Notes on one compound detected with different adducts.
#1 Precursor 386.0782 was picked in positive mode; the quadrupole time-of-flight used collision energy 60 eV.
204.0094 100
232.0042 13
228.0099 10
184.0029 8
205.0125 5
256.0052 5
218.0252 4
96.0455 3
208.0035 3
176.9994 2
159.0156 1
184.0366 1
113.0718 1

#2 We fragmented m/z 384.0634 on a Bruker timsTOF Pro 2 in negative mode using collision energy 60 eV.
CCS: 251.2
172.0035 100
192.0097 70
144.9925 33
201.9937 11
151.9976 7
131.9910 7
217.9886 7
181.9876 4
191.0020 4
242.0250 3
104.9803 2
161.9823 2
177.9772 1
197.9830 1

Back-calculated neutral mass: 385.0709 from 386.0782 as [M+H]+; 385.0707 from 384.0634 as [M-H]-.
- MolecularFormula: C16H14F3N3O3S
- For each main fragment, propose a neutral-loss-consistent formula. from the [M+H]+ precursor, 232.0042 C9H5F3NOS+
- Structure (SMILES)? Cc1cc(CNC(=O)CC2Sc3ccc(C(F)(F)F)cc3NC2=O)on1
